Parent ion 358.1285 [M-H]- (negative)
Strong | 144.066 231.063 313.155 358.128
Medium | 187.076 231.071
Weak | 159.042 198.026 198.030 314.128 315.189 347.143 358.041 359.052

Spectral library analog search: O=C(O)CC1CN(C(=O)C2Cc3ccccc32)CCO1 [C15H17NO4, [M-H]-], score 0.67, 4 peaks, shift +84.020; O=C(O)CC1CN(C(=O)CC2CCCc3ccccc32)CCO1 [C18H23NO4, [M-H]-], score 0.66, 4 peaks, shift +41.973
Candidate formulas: C12H24ClF2N5OS (-0.1 ppm), C14H21F4NO5 (+0.5 ppm), C17H20F3NO4 (+3.7 ppm); 73 CHNOPSFCl formulas within 10 ppm
Molecular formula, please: C17H20F3NO4
Q: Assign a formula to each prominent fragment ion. 187.076 C12H11O2-; 144.066 C6H10NO3-
Compound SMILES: CC(CC(=O)N1CCOC(CC(=O)O)C1)c1ccc(C(F)(F)F)cc1
Instrument: Bruker timsTOF Pro 2
Energy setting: 20 eV
Collision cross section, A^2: 189.8
